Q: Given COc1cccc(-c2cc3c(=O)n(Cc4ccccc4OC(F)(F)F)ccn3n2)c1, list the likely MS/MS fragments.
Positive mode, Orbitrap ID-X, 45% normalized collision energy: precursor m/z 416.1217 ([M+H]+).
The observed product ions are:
109.0446 / 1000; 175.0363 / 682; 213.0895 / 29; 241.0842 / 235; 416.1204 / 49
